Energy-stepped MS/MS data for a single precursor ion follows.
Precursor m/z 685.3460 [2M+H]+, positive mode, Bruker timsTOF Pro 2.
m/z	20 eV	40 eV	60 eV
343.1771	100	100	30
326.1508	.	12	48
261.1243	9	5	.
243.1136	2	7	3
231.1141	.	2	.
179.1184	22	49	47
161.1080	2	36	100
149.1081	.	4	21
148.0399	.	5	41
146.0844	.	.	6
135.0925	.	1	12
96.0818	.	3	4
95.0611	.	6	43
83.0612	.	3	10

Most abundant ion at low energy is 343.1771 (C18H23N4O3+); at high energy it is 161.1080 (C10H13N2+).
1. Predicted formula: C18H22N4O3
2. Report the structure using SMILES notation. c1cc(C(N)=O)ccc1C(=O)NC(c1cnn(C)c1)C1(CO)CCC1
